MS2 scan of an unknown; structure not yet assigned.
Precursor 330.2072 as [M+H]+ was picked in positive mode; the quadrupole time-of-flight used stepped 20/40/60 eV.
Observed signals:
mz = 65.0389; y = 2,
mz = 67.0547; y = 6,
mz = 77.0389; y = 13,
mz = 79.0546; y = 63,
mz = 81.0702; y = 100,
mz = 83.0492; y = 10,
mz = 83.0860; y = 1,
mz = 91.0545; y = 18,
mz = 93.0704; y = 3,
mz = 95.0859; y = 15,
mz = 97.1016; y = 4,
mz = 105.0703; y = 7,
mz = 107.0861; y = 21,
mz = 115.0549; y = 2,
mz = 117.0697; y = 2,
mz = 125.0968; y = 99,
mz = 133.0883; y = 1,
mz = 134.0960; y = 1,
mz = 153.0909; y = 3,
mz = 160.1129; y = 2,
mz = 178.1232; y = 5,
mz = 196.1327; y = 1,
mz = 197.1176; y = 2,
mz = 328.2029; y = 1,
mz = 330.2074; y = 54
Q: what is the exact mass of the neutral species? 329.1991. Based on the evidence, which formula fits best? C20H27NO3. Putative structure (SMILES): C=CCC1(C(=O)N2CCOC(C)(c3ccccc3)C2)CCOCC1.
